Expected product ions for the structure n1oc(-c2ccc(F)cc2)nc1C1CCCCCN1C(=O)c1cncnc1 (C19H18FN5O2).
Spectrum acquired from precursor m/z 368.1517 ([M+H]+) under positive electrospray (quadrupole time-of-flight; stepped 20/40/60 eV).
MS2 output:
strong (>30%): 107.024 [C5H3N2O+] 123.025 204.114 [C11H14N3O+]
medium (5-30%): 79.030 [C4H3N2+] 95.030 [C6H4F+] 96.081 [C6H10N+] 368.152 [C19H19FN5O2+]
weak (<5%): 82.029 [C4H4NO+] 228.125 260.120 [C14H15FN3O+]
CCS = 194.7
